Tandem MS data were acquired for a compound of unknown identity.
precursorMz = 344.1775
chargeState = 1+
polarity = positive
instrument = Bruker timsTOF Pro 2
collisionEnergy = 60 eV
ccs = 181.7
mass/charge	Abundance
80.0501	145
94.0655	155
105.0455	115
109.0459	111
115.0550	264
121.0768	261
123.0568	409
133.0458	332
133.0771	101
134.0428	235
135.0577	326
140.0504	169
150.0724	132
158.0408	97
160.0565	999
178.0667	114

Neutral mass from [M+H]+: 344.1775 - 1.0073 = 343.1702 Da.
Formula: C19H22FN3O2, +1.8 ppm, RDBE 10 (one of 44 candidates at 10 ppm).
Fragments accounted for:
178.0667 C10H9FNO+, loss of C9H14N2O
160.0565 C10H7FN+, loss of C9H16N2O2
158.0408 C10H5FN+, loss of C9H18N2O2
150.0724 C9H9FN+, loss of C10H14N2O2
134.0428 C8H5FN+, loss of C11H18N2O2
133.0458 C9H6F+, loss of C10H17N3O2
109.0459 C7H6F+, loss of C12H17N3O2; fluorobenzyl
Fragments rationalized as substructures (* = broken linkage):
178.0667 *C(=O)N1CCc2cccc(F)c2C1
150.0724 *N1CCc2cccc(F)c2C1
133.0458 *CCc1cccc(F)c1C*
The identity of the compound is CC1Cc2c(nn(C)c2C(=O)N2CCc3cccc(F)c3C2)C(C)O1, formula C19H22FN3O2.
